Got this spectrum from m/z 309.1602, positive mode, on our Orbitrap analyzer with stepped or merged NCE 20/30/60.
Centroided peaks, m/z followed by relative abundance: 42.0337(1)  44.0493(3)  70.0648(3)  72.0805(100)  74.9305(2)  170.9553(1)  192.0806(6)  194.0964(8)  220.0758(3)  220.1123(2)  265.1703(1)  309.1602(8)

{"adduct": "[M+H]+", "precursor_ion": "C19H21N2O2+", "fragments": "194.0964 C14H12N+, 192.0806 C14H10N+, 72.0805 C4H10N+", "formula": "C19H20N2O2", "rdbe": "11", "smiles": "c1ccc2c(c1)C=Cc1ncccc1C2C(=O)OCCN(C)C"}
